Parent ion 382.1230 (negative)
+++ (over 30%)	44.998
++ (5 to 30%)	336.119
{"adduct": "[M+HCOO]-", "candidate_formulas": "C19H19N3OS (-0.3 ppm), C11H23N5O3S2 (+1.7 ppm), C12H16FN9S (+4.3 ppm), C8H22ClF2N7OS (-4.5 ppm); 28 CHNOPSFCl formulas within 5 ppm", "formula": "C19H19N3OS", "fragments": "336.119 C19H18N3OS-", "rdbe": "12", "groups": "amide, aniline nitrogen, benzene ring, pyridine, thiophene", "smiles": "C(=O)(NCc1cncc(-c2cccs2)c1)c1cccc(N(C)C)c1", "instrument": "Orbitrap ID-X", "collision_energy": "NCE 20%"}
